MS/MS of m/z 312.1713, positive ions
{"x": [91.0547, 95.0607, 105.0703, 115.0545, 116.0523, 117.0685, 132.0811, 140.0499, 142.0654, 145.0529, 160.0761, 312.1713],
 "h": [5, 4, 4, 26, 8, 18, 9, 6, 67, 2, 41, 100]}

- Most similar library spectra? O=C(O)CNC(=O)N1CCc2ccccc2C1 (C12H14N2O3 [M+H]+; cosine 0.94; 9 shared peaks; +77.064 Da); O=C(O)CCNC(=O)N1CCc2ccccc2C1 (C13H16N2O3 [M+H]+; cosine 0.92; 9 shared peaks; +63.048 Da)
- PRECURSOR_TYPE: [M+H]+
- State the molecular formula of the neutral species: C18H21N3O2
- Precursor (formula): C18H22N3O2+
- Product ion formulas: 160.0761 C10H10NO+; 142.0654 C10H8N+; 132.0811 C9H10N+; 117.0685 C9H9+; 115.0545 C9H7+
- Name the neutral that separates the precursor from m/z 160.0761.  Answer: C8H12N2O
- Write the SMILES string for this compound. Cn1cc(C2OCCC2C(=O)N2CCc3ccccc3C2)cn1
- Instrument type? Bruker timsTOF Pro 2
- CE: 20/40/60 eV combined
- CCS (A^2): 179.7
